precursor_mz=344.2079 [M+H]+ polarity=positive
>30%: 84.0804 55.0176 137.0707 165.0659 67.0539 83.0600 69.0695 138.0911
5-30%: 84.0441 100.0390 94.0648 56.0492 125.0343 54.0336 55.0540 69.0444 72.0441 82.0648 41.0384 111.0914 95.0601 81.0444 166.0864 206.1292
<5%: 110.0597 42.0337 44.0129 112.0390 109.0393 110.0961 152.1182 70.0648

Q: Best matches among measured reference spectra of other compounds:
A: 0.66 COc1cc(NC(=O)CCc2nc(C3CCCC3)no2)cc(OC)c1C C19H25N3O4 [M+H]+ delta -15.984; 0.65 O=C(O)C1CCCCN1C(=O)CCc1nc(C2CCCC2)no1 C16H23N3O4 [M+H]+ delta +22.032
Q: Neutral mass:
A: 343.2008
Q: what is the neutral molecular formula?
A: C18H25N5O2
Q: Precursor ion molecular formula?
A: C18H26N5O2+
Q: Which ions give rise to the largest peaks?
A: 165.0659 C8H9N2O2+, 138.0911 C8H12NO+, 137.0707 C7H9N2O+, 84.0804 C5H10N+, 83.0600 C4H7N2+, 69.0695 C5H9+, 67.0539 C5H7+, 55.0176 C3H3O+
Q: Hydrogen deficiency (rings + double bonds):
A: 9
Q: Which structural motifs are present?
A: amide; piperidine; pyrazole
Q: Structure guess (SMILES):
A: O=C(CCc1nc(C2CCCC2)no1)N1CCC(n2cccn2)CC1
Q: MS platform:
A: Orbitrap ID-X
Q: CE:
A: NCE 60
